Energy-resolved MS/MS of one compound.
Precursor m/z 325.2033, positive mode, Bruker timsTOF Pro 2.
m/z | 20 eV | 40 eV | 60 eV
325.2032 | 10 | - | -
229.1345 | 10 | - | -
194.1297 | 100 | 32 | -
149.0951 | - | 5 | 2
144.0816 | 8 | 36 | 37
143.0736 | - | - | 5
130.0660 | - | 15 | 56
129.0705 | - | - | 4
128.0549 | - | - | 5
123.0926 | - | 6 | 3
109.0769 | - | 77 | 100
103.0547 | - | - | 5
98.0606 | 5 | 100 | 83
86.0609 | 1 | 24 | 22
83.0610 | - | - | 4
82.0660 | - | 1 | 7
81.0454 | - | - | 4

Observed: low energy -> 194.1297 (C10H16N3O+) base peak; high energy -> 109.0769 (C6H9N2+) base peak.
Adduct	[M+H]+
Fragments	194.1297 C10H16N3O+; 144.0816 C10H10N+; 130.0660 C9H8N+; 109.0769 C6H9N2+; 98.0606 C5H8NO+; 86.0609 C4H8NO+
Formula	C19H24N4O
Smiles	Cn1nccc1CCN1CCOCC1Cc1c[nH]c2ccccc12
